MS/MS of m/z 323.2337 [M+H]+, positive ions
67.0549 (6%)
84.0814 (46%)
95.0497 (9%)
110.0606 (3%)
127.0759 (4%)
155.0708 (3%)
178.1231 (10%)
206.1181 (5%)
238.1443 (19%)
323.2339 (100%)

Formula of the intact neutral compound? C18H30N2O3. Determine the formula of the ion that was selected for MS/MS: C18H31N2O3+. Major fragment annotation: 238.1443 C13H20NO3+, 178.1231 C11H16NO+, 95.0497 C6H7O+, 84.0814 C5H10N+, 67.0549 C5H7+. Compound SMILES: COC(=O)C1CCCC1C(=O)N1CCCC(N2CCCCC2)C1. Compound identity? methyl 2-{[1,3'-bipiperidine]-1'-carbonyl}cyclopentane-1-carboxylate. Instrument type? Bruker timsTOF Pro 2. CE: stepped 20/40/60 eV. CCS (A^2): 174.1.
